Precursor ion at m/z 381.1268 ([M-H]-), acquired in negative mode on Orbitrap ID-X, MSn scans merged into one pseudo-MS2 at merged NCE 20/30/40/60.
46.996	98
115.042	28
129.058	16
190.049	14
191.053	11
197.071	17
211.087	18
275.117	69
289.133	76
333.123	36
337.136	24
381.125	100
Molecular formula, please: C21H22N2O3S. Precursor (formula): C21H21N2O3S-. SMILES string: CSCCC(NC(=O)c1ccc2ccn(Cc3ccccc3)c2c1)C(=O)O.
